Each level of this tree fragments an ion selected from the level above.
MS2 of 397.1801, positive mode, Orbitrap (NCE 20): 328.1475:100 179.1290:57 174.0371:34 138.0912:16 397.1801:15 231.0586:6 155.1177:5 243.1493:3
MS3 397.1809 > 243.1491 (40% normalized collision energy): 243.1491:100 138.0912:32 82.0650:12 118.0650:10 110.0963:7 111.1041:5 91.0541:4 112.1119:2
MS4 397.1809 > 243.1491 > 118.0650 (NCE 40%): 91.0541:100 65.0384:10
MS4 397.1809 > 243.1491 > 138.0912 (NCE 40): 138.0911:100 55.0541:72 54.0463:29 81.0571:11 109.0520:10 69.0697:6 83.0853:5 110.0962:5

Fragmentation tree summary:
C20H25N6OS+ -(C5H6N4S)-> C15H19N2O+ -(C7H11NO)-> C8H8N+
C20H25N6OS+ -(C5H6N4S)-> C15H19N2O+ -(C7H7N)-> C8H12NO+
Question: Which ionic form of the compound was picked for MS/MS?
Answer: [M+H]+
Question: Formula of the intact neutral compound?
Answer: C20H24N6OS
Question: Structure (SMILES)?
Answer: c1cnnn1CC1CCN(CC(=O)NC(c2ccccc2)c2nccs2)CC1
